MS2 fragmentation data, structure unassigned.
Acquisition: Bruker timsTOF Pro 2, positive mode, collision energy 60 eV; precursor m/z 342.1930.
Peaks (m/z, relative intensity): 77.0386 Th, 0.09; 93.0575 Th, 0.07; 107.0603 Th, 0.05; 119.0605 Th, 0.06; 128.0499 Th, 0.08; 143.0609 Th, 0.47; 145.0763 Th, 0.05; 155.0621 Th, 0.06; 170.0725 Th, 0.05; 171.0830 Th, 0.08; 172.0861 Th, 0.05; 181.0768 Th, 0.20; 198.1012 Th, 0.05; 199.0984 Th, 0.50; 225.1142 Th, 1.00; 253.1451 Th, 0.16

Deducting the [M+H]+ adduct from the precursor gives 342.1930 - 1.0073 = 341.1857 Da.
Only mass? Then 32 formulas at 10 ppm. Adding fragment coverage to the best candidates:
C9H25FN9O2P +1.3 ppm, 70%
C18H23N5O2 +1.6 ppm, 100%
C16H28N3O3P -3.2 ppm, 71%
C10H27N7O4S +3.5 ppm, 67%
C17H28ClN3O2 -3.8 ppm, 68%
Final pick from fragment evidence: C18H23N5O2, at +1.6 ppm, RDBE 10.
Peak-by-peak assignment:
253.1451 C15H17N4+, loss of C3H7NO2
225.1142 C13H13N4+, loss of C5H11NO2
199.0984 C11H11N4+, loss of C7H13NO2
155.0621 C10H7N2+, loss of C8H17N3O2
143.0609 C9H7N2+, loss of C9H17N3O2
119.0605 C7H7N2+, loss of C11H17N3O2
107.0603 C6H7N2+, loss of C12H17N3O2
93.0575 C6H7N+, loss of C12H17N4O2
77.0386 C6H5+, loss of C12H19N5O2; phenyl
Cleavage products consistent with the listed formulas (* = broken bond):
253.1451 *C1CCCN(c2cc(Nc3ccccc3)ncn2)C1
93.0575 *Nc1ccccc1
77.0386 *c1ccccc1
The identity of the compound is CN(C)C(=O)OC1CCCN(c2cc(Nc3ccccc3)ncn2)C1, formula C18H23N5O2.
